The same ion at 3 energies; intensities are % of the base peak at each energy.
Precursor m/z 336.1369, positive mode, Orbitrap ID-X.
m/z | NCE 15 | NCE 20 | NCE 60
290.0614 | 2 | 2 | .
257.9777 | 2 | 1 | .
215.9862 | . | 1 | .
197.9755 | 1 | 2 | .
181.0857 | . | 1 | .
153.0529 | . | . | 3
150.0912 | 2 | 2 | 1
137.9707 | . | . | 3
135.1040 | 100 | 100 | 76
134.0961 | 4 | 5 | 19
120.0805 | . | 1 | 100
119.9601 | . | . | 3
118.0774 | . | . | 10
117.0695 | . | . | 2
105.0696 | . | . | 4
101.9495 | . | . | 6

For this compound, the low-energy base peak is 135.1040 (C9H13N+) and the high-energy base peak is 120.0805 (C8H10N+).
What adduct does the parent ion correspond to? [M+H]+. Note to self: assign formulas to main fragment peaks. 135.1040 C9H13N+, 134.0961 C9H12N+, 120.0805 C8H10N+, 118.0774 C9H10+. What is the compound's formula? C16H21N3O3S. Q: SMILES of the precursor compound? CNC(=O)c1cc(S(=O)(=O)N(C)c2cccc(C)c2C)cn1C.
